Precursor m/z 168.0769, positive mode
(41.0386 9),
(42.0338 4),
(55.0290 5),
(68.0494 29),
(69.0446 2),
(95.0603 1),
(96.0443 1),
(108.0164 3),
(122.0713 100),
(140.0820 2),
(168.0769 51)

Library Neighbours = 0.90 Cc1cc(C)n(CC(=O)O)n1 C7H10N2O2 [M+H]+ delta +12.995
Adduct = [M+H]+
Formula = C7H9N3O2
Fragments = 122.0713 C6H8N3+, 41.0386 C3H5+
Neutral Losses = CH2O2 (formic acid (or H2O + CO)) to 122.0713
Smiles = O=C(O)C1CCCn2ncnc21
Instrument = Orbitrap ID-X, MSn scans merged into one pseudo-MS2
Collision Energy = stepped or merged NCE 20/30/40/60
